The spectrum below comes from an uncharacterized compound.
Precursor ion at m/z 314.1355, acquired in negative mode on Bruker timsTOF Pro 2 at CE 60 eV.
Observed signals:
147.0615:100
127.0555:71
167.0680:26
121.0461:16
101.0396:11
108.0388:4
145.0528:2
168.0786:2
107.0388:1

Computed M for [M-H]-: 314.1355 + 1.0073 = 315.1428
Note: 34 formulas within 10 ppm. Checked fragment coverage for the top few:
C14H22FN3O2S +3.5 ppm, 100%
C16H20F3NO2 -5.8 ppm, 100%
C11H18FN7O3 -8.7 ppm, 100%
Same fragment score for C16H20F3NO2 and C11H18FN7O3; reported formula C16H20F3NO2 (error -5.8 ppm, RDBE 6).
Sub-formulas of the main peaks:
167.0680 C10H9F2-, loss of C6H10FNO2
147.0615 C10H8F-, loss of C6H11F2NO2
127.0555 C10H7-, loss of C6H12F3NO2
These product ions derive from CC(C)(CNC(=O)C1CCOC1)c1ccc(C(F)(F)F)cc1, molecular formula C16H20F3NO2.
Alternative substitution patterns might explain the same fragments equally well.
